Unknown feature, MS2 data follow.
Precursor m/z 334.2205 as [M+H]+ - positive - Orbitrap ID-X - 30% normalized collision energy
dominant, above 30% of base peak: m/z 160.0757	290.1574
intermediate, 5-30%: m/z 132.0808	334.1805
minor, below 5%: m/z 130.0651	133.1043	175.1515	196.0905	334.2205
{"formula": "C19H31NO2Si", "smiles": "CC(C)[Si](OC1CCCC(=O)c2cccnc21)(C(C)C)C(C)C"}
